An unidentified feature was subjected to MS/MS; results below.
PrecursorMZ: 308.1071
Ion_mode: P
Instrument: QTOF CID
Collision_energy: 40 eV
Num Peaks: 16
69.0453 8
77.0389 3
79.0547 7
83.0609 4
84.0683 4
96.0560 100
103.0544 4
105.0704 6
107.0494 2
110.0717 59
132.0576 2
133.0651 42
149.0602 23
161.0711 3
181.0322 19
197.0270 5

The [M+H]+ assignment implies a neutral mass of 308.1071 - 1.0073 = 307.0998 Da.
Of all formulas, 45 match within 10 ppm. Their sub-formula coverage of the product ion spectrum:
C12H11F2N7O +1.7 ppm, 100%
C14H17N3O3S +2.5 ppm, 100%
C8H18N7O2PS +5.8 ppm, 100%
Explained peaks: C14H17N3O3S ties C12H11F2N7O. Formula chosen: C14H17N3O3S (+2.5 ppm, RDBE 8).
The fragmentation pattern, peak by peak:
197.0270 C9H9O3S+, loss of C5H9N3
181.0322 C9H9O2S+, loss of C5H9N3O
133.0651 C9H9O+, loss of C5H9N3O2S
110.0717 C5H8N3+, loss of C9H10O3S
105.0704 C8H9+, loss of C6H9N3O3S
96.0560 C4H6N3+, loss of C10H12O3S
83.0609 C4H7N2+, loss of C10H11NO3S
79.0547 C6H7+, loss of C8H11N3O3S
69.0453 C3H5N2+, loss of C11H13NO3S
Substructures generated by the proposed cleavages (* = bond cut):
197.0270 *S(=O)(=O)c1ccc2c(c1)CC(C)O2
133.0651 *c1ccc2c(c1)CC(C)O2
110.0717 *Nc1cnn(CC)c1
96.0560 *Cn1cc(N*)cn1
In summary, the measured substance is CCn1cc(NS(=O)(=O)c2ccc3c(c2)CC(C)O3)cn1, of composition C14H17N3O3S.
